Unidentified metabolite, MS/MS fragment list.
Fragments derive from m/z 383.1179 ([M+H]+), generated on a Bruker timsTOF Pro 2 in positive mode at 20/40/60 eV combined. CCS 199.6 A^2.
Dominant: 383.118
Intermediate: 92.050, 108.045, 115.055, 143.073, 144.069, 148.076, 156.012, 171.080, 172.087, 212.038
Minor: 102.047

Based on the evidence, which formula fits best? C19H18N4O3S. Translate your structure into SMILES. CCC(=O)Nc1ccc(S(=O)(=O)Nc2ccc(-c3ccccc3)nn2)cc1.
